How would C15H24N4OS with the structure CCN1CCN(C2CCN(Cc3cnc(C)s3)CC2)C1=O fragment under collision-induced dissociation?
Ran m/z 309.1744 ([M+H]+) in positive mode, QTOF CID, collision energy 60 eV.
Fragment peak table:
SMALL PEAKS, <5% at m/z 82.0658 / 84.0809 / 115.0868.
MID-SIZE PEAKS, 5-30% at m/z 68.0498.
BIG PEAKS, >30% at m/z 70.9952 / 112.0220.
